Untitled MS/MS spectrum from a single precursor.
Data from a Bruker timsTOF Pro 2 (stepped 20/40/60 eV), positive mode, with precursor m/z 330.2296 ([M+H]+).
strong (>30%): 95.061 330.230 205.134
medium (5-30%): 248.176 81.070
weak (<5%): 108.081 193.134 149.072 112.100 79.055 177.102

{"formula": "C18H27N5O", "rdbe": "8", "groups": "amide; tertiary amine; nitrile; imidazole", "smiles": "Cn1ccnc1CN1CCCN(C(=O)C2(C#N)CCCCC2)CC1", "name": "1-{4-[(1-methyl-1H-imidazol-2-yl)methyl]-1,4-diazepane-1-carbonyl}cyclohexane-1-carbonitrile"}
